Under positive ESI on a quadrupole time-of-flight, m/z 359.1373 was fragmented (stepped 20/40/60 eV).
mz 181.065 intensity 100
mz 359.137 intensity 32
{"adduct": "[M+Na]+", "formula": "C20H20N2O3", "precursor_ion": "C20H20N2NaO3+", "fragments": "181.065 C13H9O+", "smiles": "O=C(CCN1CCCC1=O)NC1c2ccccc2Oc2ccccc21", "name": "3-(2-oxopyrrolidin-1-yl)-N-(9H-xanthen-9-yl)propanamide"}
